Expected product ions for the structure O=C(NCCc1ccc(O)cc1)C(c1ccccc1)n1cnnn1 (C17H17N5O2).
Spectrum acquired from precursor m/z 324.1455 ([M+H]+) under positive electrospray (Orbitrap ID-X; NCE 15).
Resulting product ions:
121.065   4 = C8H9O+; 131.060   15; 136.076   100 = C8H10NO+; 226.123   89 = C15H16NO+; 254.118   94 = C16H16NO2+; 296.140   2; 324.146   2 = C17H18N5O2+
